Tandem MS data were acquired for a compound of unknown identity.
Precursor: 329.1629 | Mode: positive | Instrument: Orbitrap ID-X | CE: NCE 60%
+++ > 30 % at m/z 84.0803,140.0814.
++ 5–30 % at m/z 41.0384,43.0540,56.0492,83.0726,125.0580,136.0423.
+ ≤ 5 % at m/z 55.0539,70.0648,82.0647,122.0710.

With [M+H]+ as the ion type, we get M = 329.1629 - 1.0073 = 328.1556.
formula_candidates=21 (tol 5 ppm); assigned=C14H24N4O3S; error=-3.9 ppm; rdbe=5
Going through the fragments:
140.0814 C6H10N3O+, loss of C8H15NO2S
136.0423 C4H10NO2S+, loss of C10H15N3O
125.0580 C5H7N3O+, loss of C9H18NO2S
84.0803 C5H10N+, loss of C9H15N3O3S; tetrahydropyridinium (piperidine type)
56.0492 C3H6N+, loss of C11H19N3O3S
Bond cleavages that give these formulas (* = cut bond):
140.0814 *Oc1nccnc1N(C)C
84.0803 *C1CCCN(*)C1
Formula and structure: C14H24N4O3S; CCCS(=O)(=O)N1CCCC(Oc2nccnc2N(C)C)C1
A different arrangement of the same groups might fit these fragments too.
